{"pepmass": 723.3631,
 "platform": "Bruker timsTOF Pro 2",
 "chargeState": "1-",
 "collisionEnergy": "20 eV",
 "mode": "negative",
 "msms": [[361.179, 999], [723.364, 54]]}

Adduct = [2M-H]-
Formula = C20H22N6O
Fragments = 361.179 C20H21N6O-
